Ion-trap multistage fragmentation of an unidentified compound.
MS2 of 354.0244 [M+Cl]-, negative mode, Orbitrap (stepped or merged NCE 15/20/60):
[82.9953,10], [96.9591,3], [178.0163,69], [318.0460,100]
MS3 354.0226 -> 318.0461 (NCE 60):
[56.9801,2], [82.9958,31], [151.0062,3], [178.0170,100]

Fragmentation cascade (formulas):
C15H14Cl2N3OS- -(ClH)-> C15H13ClN3OS-
What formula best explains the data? C15H14ClN3OS
Structure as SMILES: C(CC(O)c1ccsc1)Nc1ncnc2ccc(Cl)cc12
